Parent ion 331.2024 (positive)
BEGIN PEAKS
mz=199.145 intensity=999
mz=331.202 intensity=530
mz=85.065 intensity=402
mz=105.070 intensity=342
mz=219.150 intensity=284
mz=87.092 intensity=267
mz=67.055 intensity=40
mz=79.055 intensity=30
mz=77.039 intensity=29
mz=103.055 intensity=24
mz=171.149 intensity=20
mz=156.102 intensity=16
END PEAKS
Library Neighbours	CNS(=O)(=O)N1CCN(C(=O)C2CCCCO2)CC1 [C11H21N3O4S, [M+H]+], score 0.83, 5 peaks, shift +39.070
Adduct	[M+H]+
Candidate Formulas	C16H27FN2O4 (-1.1 ppm), C19H26N2O3 (+2.4 ppm), C17H23FN6 (-5.1 ppm), C14H26F4N2O2 (+6.3 ppm), C16H30N2O3S (-7.8 ppm); 26 CHNOPSFCl formulas within 10 ppm
Formula	C19H26N2O3
Groups	amide, benzene ring, piperazine
Smiles	Cc1ccc(CC(=O)N2CCN(C(=O)C3CCCCO3)CC2)cc1
Name	2-(4-methylphenyl)-1-[4-(oxane-2-carbonyl)piperazin-1-yl]ethan-1-one
Instrument	Bruker timsTOF Pro 2
Collision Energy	stepped 20/40/60 eV
Ccs	181.6
